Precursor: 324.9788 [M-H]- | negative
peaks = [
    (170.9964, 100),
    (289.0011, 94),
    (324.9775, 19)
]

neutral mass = 325.9861
formula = C13H8Cl2N2O4
class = Benzene and substituted derivatives / Anilides
groups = amide, phenol, nitro, benzene ring, aryl chloride
name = niclosamide
smiles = c1cc(O)c(C(=O)Nc2ccc([N+](=O)[O-])cc2Cl)cc1Cl
instrument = Orbitrap ID-X
collision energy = NCE 30%
